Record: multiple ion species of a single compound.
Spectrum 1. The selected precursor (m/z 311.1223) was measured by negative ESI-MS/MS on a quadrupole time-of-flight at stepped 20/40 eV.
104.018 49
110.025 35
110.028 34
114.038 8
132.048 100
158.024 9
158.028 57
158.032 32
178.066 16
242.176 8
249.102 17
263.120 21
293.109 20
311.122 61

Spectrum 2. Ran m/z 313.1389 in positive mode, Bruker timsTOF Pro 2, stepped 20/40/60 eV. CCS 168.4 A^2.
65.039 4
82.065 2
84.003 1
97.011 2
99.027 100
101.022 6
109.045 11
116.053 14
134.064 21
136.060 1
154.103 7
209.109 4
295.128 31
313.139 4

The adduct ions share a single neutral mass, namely 312.1296 from 311.1223 as [M-H]-, 312.1316 from 313.1389 as [M+H]+.
Formula	C15H21FN2O2S
Fragments	from the [M+H]+ precursor, 295.128 C15H20FN2OS+, 134.064 C5H12NOS+, 116.053 C5H10NS+, 109.045 C7H6F+, 99.027 C5H7S+
Smiles	O=C(NCCCc1cccc(F)c1)NCC1(O)CCSC1
Name	1-[3-(3-fluorophenyl)propyl]-3-[(3-hydroxythiolan-3-yl)methyl]urea
